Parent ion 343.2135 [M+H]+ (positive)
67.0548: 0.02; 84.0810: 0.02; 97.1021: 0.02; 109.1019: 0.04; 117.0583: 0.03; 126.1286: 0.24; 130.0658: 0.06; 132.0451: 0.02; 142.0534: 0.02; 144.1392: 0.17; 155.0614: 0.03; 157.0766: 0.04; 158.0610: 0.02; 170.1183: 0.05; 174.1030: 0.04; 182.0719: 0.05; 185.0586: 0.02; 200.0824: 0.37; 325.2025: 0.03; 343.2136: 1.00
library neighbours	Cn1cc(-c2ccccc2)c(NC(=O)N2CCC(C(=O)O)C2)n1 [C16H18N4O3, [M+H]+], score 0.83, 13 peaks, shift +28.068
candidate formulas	C19H26N4O2 (+1.9 ppm), C18H31ClN2O2 (-3.5 ppm), C11H30N6O4S (+3.8 ppm), C15H32ClFN2O3 (-6.8 ppm); 35 CHNOPSFCl formulas within 10 ppm
formula	C19H26N4O2
fragments	200.0824 C11H10N3O+; 144.1392 C8H18NO+; 126.1286 C8H16N+
smiles	Cn1cc(-c2ccccc2)c(NC(=O)N2CCC(O)CC(C)(C)C2)n1
instrument	Bruker timsTOF Pro 2
collision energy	stepped 20/40/60 eV
ccs	184.1
